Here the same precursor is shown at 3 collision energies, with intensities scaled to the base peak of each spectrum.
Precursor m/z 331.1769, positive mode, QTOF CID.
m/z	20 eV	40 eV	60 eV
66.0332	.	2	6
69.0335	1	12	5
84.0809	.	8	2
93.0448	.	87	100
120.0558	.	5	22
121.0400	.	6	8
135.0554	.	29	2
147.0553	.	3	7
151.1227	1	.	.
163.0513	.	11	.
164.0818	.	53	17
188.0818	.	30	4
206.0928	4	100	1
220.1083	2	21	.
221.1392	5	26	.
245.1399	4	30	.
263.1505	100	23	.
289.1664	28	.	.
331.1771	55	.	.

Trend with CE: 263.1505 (C13H19N4O2+) dominant early, 93.0448 (C5H5N2+) dominant late.
Adduct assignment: [M+H]+. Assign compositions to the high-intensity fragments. 289.1664 C15H21N4O2+; 263.1505 C13H19N4O2+; 245.1399 C13H17N4O+; 221.1392 C11H17N4O+; 220.1083 C11H14N3O2+; 206.0928 C10H12N3O2+; 188.0818 C10H10N3O+; 164.0818 C8H10N3O+. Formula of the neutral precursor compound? C17H22N4O3. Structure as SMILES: CC(=O)Nc1cccc(C(=O)N2CCN(C(=O)C3CC3)C(C)C2)n1.
